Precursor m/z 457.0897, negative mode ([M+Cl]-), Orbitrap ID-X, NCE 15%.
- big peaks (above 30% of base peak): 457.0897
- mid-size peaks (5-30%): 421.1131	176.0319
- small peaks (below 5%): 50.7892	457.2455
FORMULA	C19H17F3N4O4
PRECURSOR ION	C19H17ClF3N4O4-
SMILES	O=C(NCCCn1nc(-c2ccco2)ccc1=O)Nc1ccc(OC(F)(F)F)cc1
